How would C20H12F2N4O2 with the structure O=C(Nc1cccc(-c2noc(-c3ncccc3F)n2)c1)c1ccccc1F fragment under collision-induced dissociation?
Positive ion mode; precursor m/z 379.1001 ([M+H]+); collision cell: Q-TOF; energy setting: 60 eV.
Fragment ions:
75.0113 | 4
76.0191 | 19
90.0346 | 2
95.0302 | 6
96.0250 | 100
114.0359 | 2
123.0246 | 8
